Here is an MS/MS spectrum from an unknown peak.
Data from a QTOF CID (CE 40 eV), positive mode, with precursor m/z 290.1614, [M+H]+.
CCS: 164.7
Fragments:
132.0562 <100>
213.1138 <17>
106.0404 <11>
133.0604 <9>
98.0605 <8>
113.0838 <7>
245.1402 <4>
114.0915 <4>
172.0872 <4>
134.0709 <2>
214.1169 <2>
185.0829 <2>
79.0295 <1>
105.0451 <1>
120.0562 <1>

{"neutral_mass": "289.1539", "precursor_ion": "C14H20N5O2+", "fragments": "213.1138 C12H13N4+, 132.0562 C7H6N3+, 98.0605 C5H8NO+", "formula": "C14H19N5O2", "rdbe": "8", "groups": "amide, methoxy, tertiary amine, pyrrolidine, imidazole, pyrimidine", "smiles": "COCC1(C(N)=O)CCCN1Cc1cn2cccnc2n1", "name": "1-({imidazo[1,2-a]pyrimidin-2-yl}methyl)-2-(methoxymethyl)pyrrolidine-2-carboxamide"}
